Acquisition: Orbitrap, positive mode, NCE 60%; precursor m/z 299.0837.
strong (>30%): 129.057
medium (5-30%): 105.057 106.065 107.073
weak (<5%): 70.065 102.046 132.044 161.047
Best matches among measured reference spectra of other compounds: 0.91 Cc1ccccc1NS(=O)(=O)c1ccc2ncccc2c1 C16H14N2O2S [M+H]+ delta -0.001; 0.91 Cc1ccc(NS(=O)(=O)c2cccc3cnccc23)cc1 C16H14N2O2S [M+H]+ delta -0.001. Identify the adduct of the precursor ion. [M+H]+. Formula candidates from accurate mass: C10H17Cl2FN4O (+0.3 ppm), C18H15ClO2 (+1.2 ppm), C10H16ClF5O2 (+1.8 ppm), C16H14N2O2S (-3.9 ppm); 27 CHNOPSFCl formulas within 5 ppm. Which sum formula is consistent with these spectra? C16H14N2O2S. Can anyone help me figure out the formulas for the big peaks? 129.057 C9H7N+; 107.073 C7H9N+; 106.065 C7H8N+; 105.057 C7H7N+. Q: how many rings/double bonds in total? 11. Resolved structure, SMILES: Cc1ccccc1NS(=O)(=O)c1cccc2ncccc12.
